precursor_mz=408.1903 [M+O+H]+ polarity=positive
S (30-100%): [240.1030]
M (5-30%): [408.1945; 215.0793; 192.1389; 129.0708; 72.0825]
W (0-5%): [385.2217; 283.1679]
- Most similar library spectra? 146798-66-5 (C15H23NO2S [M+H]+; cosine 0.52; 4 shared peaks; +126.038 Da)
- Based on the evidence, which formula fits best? C23H25N3O3
- Structural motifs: amide; methoxy; aniline nitrogen; benzene ring; pyridine; furan
- Structure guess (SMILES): COCCc1ccnc(NC(=O)c2occc2CN2c3ccccc3CC2C)c1
- Which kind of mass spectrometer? Bruker timsTOF Pro 2
- Energy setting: 20/40/60 eV combined
- Collision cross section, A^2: 199.1
